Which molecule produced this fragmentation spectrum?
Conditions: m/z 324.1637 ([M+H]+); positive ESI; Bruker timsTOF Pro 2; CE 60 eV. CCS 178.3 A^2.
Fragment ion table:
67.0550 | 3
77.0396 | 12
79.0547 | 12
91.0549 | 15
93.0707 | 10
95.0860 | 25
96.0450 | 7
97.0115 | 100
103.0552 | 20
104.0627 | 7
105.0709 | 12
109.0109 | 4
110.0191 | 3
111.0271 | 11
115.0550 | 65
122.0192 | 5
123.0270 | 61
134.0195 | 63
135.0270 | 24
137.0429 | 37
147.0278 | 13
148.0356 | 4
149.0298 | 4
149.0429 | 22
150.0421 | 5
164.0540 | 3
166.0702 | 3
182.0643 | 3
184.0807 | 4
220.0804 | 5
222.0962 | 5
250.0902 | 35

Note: [M+H]+ assumed; M = 324.1637 - 1.0073 = 323.1564 Da.
Entry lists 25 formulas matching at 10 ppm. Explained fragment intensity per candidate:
C17H25NO3S +2.8 ppm, 99%
C15H22FN5S -4.9 ppm, 91%
C11H26N5O2PS +6.0 ppm, 75%
C17H25NO3S accounts for m/z 250.0902 as C13H16NO2S+, something the runner-up C15H22FN5S cannot do.
Fragment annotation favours C17H25NO3S, with a +2.8 ppm error and RDBE of 6.
Consistent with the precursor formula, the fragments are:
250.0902 C13H16NO2S+, loss of C4H10O
137.0429 C8H9S+, loss of C9H17NO3
135.0270 C8H7S+, loss of C9H19NO3
134.0195 C8H6S+, loss of C9H20NO3
123.0270 C7H7S+, loss of C10H19NO3
97.0115 C5H5S+, loss of C12H21NO3
95.0860 C7H11+, loss of C10H15NO3S
Fragment-to-structure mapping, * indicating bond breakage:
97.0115 *C(*)c1ccsc1
Our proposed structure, CCC1CC(C(=O)N2CC(CO)C(c3ccsc3)C2)CCO1, matches the formula C17H25NO3S.
